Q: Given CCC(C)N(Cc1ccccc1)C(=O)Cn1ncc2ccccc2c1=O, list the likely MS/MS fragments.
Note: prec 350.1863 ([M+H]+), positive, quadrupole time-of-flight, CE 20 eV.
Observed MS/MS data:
91.055 204
159.056 472
164.144 293
187.051 999
350.187 65
